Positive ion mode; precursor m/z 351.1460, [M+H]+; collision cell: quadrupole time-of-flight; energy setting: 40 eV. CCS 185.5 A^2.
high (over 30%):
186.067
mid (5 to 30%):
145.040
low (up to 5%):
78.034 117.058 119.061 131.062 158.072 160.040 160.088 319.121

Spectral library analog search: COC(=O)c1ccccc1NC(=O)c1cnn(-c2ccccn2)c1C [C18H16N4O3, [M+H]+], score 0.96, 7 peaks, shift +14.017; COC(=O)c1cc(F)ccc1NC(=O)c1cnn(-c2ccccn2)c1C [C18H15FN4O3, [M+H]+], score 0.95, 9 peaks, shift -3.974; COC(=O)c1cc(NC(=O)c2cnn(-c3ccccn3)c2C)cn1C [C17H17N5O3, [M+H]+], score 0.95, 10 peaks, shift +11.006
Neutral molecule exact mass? 350.1379
What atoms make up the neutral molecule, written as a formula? C19H18N4O3
Major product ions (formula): 186.067 C10H8N3O+; 160.088 C9H10N3+; 78.034 C5H4N+
Structure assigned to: methyl 2-methyl-3-[5-methyl-1-(pyridin-2-yl)-1H-pyrazole-4-amido]benzoate
Tentative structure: COC(=O)c1cccc(NC(=O)c2cnn(-c3ccccn3)c2C)c1C
